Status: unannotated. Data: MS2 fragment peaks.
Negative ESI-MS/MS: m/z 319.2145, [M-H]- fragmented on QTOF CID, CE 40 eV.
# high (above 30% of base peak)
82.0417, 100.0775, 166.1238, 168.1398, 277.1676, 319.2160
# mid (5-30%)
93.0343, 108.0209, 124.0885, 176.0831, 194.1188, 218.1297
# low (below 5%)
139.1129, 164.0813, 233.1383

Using [M-H]-, the arithmetic 319.2145 + 1.0073 gives 320.2218 Da for M.
Mass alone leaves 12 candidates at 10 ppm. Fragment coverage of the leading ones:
C17H28N4O2 +1.7 ppm, 100%
C15H33N2O3P -3.4 ppm, 92%
C10H25FN10O +6.5 ppm, 93%
Fragment-based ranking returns C17H28N4O2; error = +1.7 ppm, RDBE = 6.
Main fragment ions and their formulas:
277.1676 C14H21N4O2-, loss of propene (C3H6)
168.1398 C10H18NO-, loss of C7H9N3O
166.1238 C10H16NO-, loss of C7H11N3O
124.0885 C6H10N3-, loss of C11H17NO2
100.0775 C5H10NO-, loss of C12H17N3O
93.0343 C6H5O-, loss of C11H22N4O
82.0417 C3H4N3-, loss of C14H23NO2
Fragment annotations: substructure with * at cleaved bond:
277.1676 *n1nccc1NC(=O)C1CCN(C(=O)C(C)(C)C)CC1
168.1398 *C1CCN(C(=O)C(C)(C)C)CC1
166.1238 *C1CCN(C(=O)C(C)(C)C)CC1
124.0885 *Nc1ccnn1C(C)C
The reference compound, CC(C)n1nccc1NC(=O)C1CCN(C(=O)C(C)(C)C)CC1, has the formula C17H28N4O2.
